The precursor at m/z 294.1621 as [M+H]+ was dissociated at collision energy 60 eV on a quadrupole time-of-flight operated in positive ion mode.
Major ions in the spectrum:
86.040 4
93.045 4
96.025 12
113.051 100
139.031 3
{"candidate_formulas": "C12H21F2N3O3 (-0.9 ppm), C13H25FNO3P (-2.7 ppm), C15H20FN3O2 (+3.0 ppm), C10H21ClFN7 (+5.9 ppm), C10H20F5N3O (+7.4 ppm); 15 CHNOPSFCl formulas within 10 ppm", "formula": "C15H20FN3O2", "fragments": "113.051 C5H6FN2+, 96.025 C5H3FN+, 93.045 C5H5N2+", "smiles": "O=C(NCC1CCOC2(CCC2)C1)Nc1ccncc1F"}
